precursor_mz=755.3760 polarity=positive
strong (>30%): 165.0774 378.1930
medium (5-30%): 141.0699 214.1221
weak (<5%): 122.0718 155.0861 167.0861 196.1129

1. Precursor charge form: [2M+H]+
2. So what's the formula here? C21H23N5O2
3. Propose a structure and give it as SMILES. O=C(NCc1nnc2n1CCC2)N1CC(OCc2cccc3ccccc23)C1
4. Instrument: Bruker timsTOF Pro 2
5. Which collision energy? 20/40/60 eV combined
6. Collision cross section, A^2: 261.2
